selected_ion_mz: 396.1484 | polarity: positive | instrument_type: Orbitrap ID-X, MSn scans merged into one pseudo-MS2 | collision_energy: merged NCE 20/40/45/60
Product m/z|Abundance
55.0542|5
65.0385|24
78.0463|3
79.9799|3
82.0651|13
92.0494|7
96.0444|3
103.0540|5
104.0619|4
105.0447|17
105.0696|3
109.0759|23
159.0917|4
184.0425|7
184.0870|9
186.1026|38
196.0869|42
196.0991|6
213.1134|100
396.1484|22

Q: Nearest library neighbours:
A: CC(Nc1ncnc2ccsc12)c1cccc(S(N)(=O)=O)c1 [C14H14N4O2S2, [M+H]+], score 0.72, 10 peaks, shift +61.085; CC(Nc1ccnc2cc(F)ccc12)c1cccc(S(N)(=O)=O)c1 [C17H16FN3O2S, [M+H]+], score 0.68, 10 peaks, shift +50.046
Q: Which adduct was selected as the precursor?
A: [M+H]+
Q: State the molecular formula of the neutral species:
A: C20H21N5O2S
Q: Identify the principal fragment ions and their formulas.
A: 213.1134 C12H13N4+; 196.0869 C12H10N3+; 184.0870 C11H10N3+
Q: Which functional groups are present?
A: sulfonamide, benzene ring, pyridine, pyrimidine
Q: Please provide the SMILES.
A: CC(Nc1nc(-c2cccnc2)nc2c1CCC2)c1cccc(S(N)(=O)=O)c1
